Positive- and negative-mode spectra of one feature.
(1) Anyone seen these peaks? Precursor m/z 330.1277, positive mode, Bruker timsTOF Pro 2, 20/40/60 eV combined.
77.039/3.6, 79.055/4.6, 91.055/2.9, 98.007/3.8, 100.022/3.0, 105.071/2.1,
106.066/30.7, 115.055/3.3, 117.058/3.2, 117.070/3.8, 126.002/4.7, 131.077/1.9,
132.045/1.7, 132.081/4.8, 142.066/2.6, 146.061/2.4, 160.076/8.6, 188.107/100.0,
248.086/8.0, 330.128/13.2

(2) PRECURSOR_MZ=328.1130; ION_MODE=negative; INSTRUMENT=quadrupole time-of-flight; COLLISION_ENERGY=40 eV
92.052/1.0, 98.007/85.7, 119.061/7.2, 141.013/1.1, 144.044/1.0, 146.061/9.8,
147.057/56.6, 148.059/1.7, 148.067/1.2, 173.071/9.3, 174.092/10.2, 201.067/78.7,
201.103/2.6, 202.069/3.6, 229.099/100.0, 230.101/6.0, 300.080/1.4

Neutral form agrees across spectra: 329.1204 from 330.1277 as [M+H]+, 329.1203 from 328.1130 as [M-H]-.
1. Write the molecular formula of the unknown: C17H19N3O2S
2. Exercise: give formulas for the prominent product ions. from the [M+H]+ precursor, 248.086 C12H14N3OS+, 188.107 C12H14NO+, 160.076 C10H10NO+, 132.081 C9H10N+, 106.066 C7H8N+
3. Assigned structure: c1nc(C)sc1C(=O)NCc1cccc(NC(=O)C2CCC2)c1
